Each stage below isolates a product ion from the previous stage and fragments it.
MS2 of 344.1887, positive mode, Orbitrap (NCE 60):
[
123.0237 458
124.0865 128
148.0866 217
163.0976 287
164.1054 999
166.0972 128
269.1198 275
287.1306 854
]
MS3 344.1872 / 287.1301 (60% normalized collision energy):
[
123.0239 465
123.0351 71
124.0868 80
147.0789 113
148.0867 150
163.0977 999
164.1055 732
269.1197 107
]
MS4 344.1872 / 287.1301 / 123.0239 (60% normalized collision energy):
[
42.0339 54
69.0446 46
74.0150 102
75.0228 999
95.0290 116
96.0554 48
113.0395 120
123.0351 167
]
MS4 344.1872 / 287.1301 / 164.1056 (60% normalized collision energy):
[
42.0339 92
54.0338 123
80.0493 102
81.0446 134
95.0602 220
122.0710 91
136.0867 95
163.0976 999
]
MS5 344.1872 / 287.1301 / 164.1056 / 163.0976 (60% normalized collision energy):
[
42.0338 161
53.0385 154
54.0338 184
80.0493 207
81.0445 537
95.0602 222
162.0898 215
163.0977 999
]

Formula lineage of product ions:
C18H23FN5O+, minus C3H7N gives C15H16FN4O+, minus C8H12N4 gives C7H4FO+
C18H23FN5O+, minus C3H7N gives C15H16FN4O+, minus C7H4FO gives C8H12N4+, minus H gives C8H11N4+
adduct	[M+H]+
formula	C18H22FN5O
smiles	Cc1nc(N2CCN(C)CC2)nc(C)c1NC(=O)c1cccc(F)c1
